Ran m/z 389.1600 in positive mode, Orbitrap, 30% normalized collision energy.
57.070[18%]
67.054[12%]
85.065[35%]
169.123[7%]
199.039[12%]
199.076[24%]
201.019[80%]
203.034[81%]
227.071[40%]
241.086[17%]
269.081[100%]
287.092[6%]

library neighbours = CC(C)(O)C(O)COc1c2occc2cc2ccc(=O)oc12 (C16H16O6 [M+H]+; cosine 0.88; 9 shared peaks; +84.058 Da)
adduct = [M+H]+
neutral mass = 388.1522
candidate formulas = C13H26ClFN4O6 (+0.6 ppm), C21H24O7 (+1.3 ppm), C21H28Cl2F2 (-2.3 ppm), C11H25FN6O6S (-3.4 ppm), C22H25FO3S (+4.8 ppm); 60 CHNOPSFCl formulas within 5 ppm
formula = C21H24O7
fragments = 269.081 C16H13O4+, 227.071 C14H11O3+, 203.034 C11H7O4+, 201.019 C11H5O4+, 85.065 C5H9O+
smiles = CC(C)CC(=O)OC(COc1c2occc2cc2ccc(=O)oc12)C(C)(C)O
name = Heraclenol 2'-O-isovalerate
